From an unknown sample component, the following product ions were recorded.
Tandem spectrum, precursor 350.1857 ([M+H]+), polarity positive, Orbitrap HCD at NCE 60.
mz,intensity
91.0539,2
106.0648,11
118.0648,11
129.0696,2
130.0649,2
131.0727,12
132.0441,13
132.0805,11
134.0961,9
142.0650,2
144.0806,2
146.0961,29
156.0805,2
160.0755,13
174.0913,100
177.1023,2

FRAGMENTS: 174.0913 C11H12NO+, 146.0961 C10H12N+, 132.0441 C8H6NO+
FORMULA: C21H23N3O2
RDBE: 12
GROUPS: lactam, urea, benzene ring
SMILES: Cc1ccc(N2CC(NC(=O)N3CCCc4ccccc43)CC2=O)cc1
